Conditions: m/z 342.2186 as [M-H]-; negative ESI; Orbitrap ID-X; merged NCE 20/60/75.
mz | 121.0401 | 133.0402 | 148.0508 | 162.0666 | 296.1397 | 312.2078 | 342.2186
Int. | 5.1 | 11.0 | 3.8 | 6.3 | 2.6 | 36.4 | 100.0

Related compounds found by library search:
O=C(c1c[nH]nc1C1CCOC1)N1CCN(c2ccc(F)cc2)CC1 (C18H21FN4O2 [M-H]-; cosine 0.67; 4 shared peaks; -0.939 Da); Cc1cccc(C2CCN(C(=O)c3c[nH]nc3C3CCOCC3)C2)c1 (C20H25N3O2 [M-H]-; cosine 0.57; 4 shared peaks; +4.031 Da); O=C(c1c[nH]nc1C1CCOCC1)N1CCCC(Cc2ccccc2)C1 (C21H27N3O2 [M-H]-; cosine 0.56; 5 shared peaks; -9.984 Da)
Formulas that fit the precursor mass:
C20H29N3O2 (-0.3 ppm), C17H33ClF3N (+1.5 ppm), C15H32F3N3S (-3.0 ppm); 11 CHNOPSFCl formulas within 5 ppm
Formula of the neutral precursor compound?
C20H29N3O2
MS2 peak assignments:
312.2078 C19H26N3O-, 162.0666 C8H8N3O-, 148.0508 C7H6N3O-, 133.0402 C7H5N2O-, 121.0401 C6H5N2O-
Structure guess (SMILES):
CN(CC12CC3CC(CC(C3)C1)C2)C(=O)c1cn[nH]c1C1CCOC1
